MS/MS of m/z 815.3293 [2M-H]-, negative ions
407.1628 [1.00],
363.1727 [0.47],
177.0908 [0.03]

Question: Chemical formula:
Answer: C23H24N2O5
Question: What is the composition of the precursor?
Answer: C46H47N4O10-
Question: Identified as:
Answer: 2-[6,7-dimethoxy-2-(1-methyl-1H-indole-4-carbonyl)-1,2,3,4-tetrahydroisoquinolin-1-yl]acetic acid
Question: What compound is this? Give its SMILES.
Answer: COc1cc2c(cc1OC)C(CC(=O)O)N(C(=O)c1cccc3c1ccn3C)CC2
Question: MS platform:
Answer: Bruker timsTOF Pro 2
Question: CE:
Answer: 40 eV
Question: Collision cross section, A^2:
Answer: 273.5
